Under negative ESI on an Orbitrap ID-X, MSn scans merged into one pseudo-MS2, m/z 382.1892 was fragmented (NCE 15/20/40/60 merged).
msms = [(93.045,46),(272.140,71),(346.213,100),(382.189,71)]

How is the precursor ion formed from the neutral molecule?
[M+Cl]-
Neutral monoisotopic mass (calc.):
347.2209
What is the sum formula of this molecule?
C19H29N3O3
Write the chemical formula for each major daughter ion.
346.213 C19H28N3O3-; 272.140 C15H18N3O2-
Functional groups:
amide; carbamate; pyridine
Suggested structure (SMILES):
CC(NC(=O)OC(C)(C)C)C1CCC(C(=O)Nc2ccncc2)CC1
